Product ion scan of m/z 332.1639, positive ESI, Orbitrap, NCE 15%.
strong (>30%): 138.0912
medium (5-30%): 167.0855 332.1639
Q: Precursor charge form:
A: [M+H]+
Q: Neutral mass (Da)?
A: 331.1572
Q: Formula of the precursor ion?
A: C22H22NO2+
Q: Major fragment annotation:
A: 167.0855 C13H11+; 138.0912 C8H12NO+
Q: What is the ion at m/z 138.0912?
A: C8H12NO+
Q: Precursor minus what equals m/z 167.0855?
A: C9H11NO2
Q: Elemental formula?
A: C22H21NO2
Q: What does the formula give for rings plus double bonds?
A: 13
Q: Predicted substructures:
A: amide, benzene ring
Q: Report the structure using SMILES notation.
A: CCOc1ccccc1NC(=O)Cc1ccc(-c2ccccc2)cc1
